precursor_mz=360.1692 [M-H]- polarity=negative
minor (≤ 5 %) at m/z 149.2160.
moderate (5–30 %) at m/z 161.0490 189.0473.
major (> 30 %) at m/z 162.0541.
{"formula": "C17H23N5O4", "groups": "amide, alcohol, pyridine, pyrrolidine, imidazole", "smiles": "Cn1c(=O)n(C)c2nc(NC(=O)CCC(=O)N3CCCC3CO)ccc21", "instrument": "Bruker timsTOF Pro 2", "collision_energy": "60 eV", "ccs": "201.3"}
